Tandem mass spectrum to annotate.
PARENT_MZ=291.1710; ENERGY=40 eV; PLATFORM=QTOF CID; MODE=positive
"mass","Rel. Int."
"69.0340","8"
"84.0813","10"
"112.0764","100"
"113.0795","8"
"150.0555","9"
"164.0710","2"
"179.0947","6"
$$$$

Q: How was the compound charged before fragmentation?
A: [M+H]+
Q: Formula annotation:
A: C16H22N2O3
Q: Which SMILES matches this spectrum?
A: COc1ccc2c(c1)N(CCN1CCCC1=O)CC(C)O2
